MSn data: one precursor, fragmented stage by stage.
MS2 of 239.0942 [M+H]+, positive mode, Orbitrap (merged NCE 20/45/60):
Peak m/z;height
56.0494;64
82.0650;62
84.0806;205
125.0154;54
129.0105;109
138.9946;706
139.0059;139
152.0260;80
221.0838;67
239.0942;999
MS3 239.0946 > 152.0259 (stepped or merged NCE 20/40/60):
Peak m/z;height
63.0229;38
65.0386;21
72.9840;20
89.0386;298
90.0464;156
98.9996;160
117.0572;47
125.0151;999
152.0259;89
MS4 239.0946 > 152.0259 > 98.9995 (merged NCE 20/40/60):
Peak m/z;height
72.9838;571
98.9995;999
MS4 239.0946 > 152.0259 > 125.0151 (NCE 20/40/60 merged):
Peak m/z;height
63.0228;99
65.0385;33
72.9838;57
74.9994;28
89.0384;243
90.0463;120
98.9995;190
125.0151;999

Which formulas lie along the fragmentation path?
C12H16ClN2O+ -(C4H9NO)-> C8H7ClN+ -(C3H3N)-> C5H4Cl+
C12H16ClN2O+ -(C4H9NO)-> C8H7ClN+ -(CHN)-> C7H6Cl+
Question: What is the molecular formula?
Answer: C12H15ClN2O
Question: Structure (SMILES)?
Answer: O=C(NCC1CCNC1)c1cccc(Cl)c1
Question: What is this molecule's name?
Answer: 3-Chloro-N-(pyrrolidin-3-ylmethyl)benzamide
